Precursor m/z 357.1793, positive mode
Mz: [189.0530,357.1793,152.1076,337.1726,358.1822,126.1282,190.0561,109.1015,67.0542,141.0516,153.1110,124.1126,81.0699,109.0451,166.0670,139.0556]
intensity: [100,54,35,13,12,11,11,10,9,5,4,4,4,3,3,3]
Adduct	[M+H]+
Neutral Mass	356.1712
Formula	C18H23F3N2O2
Precursor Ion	C18H24F3N2O2+
Fragments	337.1726 C18H23F2N2O2+, 189.0530 C9H8F3O+, 152.1076 C9H14NO+, 126.1282 C8H16N+, 124.1126 C8H14N+, 109.1015 C8H13+, 81.0699 C6H9+, 67.0542 C5H7+
Smiles	COc1ccc(CNC(=O)N2CCCC3(CCC3)C2)c(C(F)(F)F)c1
Instrument	Bruker timsTOF Pro 2
Collision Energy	stepped 20/40/60 eV
Ccs	179.7
